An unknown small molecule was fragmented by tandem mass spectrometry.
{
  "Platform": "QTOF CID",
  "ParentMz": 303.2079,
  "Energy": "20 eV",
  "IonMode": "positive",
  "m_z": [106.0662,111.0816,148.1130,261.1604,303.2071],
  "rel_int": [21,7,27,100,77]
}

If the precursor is [M+H]+, then M = 303.2079 - 1.0073 = 302.2006 Da.
Within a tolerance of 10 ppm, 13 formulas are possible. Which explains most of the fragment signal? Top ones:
C11H26N8S +1.7 ppm, 95%
C18H26N2O2 +4.0 ppm, 100%
C8H24F2N8O2 +5.3 ppm, 81%
C11H23FN8O +9.1 ppm, 100%
Rather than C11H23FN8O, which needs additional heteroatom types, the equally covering C18H26N2O2 is selected (+4.0 ppm, RDBE 7).
So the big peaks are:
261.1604 C15H21N2O2+, loss of propene (C3H6)
148.1130 C10H14N+, loss of C8H13NO2
111.0816 C7H11O+, loss of C11H16N2O
106.0662 C7H8N+, loss of C11H19NO2
Possible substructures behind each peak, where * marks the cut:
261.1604 *Nc1cccc(CNC(=O)C2(C)CC3CCC2O3)c1
148.1130 *Cc1cccc(NC(C)C)c1
111.0816 *C1(C)CC2CCC1O2
Solution: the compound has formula C18H26N2O2 and SMILES CC(C)Nc1cccc(CNC(=O)C2(C)CC3CCC2O3)c1.
